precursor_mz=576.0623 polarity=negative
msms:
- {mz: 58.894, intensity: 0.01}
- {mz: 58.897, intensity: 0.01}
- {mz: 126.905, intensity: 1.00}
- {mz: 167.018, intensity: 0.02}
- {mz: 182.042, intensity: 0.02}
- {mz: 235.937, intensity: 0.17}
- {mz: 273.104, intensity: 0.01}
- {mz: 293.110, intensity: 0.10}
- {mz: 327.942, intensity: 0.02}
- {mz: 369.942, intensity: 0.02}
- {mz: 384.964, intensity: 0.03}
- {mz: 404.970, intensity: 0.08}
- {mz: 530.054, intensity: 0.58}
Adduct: [M+HCOO]-
Formula: C21H21F3IN3O2
Diagnostic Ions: 126.905 = iodide
Smiles: O=C(c1ccc(F)c(F)c1Nc1ccc(I)cc1F)N1CC(O)(C2CCCCN2)C1
Name: Cobimetinib
Instrument: Orbitrap ID-X, MSn scans merged into one pseudo-MS2
Collision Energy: stepped or merged NCE 15/20/40/60
